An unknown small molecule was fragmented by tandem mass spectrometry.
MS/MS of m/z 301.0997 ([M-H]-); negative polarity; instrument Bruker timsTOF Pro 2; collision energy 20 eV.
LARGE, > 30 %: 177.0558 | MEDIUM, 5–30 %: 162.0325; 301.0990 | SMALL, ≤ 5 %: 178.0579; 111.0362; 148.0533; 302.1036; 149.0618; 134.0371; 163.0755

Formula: C16H15FN2O3
Smiles: COc1ccc2c(c1)CC(C(=O)Nc1ccc(F)cn1)CO2
Name: N-(5-fluoropyridin-2-yl)-6-methoxy-3,4-dihydro-2H-1-benzopyran-3-carboxamide
